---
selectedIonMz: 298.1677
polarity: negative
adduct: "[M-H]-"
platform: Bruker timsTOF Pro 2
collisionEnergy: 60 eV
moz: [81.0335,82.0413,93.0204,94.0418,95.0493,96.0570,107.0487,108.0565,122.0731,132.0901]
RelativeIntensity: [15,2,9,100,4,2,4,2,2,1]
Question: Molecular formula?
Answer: C16H21N5O
Question: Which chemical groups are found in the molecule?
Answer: amide, tertiary amine, benzene ring, piperidine
Question: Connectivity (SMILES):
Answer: CNC(=O)c1ccc(CN2CCCCC2c2nc[nH]n2)cc1
